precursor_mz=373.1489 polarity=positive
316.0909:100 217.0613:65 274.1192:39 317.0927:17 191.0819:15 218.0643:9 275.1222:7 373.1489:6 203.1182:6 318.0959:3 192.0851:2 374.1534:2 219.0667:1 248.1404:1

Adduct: [M+H]+
Formula: C16H19F3N4O3
Smiles: Cc1ccc(C(=O)NC2CC2)cc1NCC(=O)NC(=O)NCC(F)(F)F
Instrument: Bruker timsTOF Pro 2
Collision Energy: 20 eV
Ccs: 178.9
